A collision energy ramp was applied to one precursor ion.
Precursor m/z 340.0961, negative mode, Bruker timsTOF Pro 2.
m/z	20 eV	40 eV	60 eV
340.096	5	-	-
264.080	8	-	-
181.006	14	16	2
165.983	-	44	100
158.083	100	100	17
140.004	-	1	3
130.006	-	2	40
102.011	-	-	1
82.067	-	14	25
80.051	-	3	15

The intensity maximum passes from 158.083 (C7H12NO3-) at low energy to 165.983 (C8H3ClO2-) at high energy.
1. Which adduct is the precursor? [M-H]-
2. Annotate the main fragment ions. 181.006 C9H6ClO2-, 165.983 C8H3ClO2-, 158.083 C7H12NO3-, 82.067 C5H8N-, 80.051 C5H6N-
3. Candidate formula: C16H20ClNO5
4. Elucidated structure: COCC1(C(=O)O)CCCN1C(=O)Cc1c(Cl)cccc1OC
